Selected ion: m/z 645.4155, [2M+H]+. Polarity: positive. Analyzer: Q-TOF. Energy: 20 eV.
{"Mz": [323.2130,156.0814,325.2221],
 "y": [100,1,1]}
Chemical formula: C21H26N2O. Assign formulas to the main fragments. 323.2130 C21H27N2O+. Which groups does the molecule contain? amide; aniline nitrogen; benzene ring; piperidine. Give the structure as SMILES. O=C(CNc1cccc2ccccc12)N1CCCC2CCCCC21.
